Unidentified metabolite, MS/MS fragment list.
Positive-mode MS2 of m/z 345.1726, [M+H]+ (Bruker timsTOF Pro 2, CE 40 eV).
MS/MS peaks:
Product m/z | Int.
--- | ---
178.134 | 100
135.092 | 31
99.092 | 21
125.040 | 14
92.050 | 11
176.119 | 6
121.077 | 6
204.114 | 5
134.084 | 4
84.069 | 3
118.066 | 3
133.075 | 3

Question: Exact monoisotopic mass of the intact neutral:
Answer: 344.1649
Question: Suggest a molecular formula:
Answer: C18H21FN4O2
Question: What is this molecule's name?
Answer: N-[(3-fluoro-4-hydroxyphenyl)methyl]-4-[(pyridin-2-yl)methyl]piperazine-1-carboxamide
Question: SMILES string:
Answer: c1(CNC(=O)N2CCN(Cc3ccccn3)CC2)ccc(O)c(F)c1
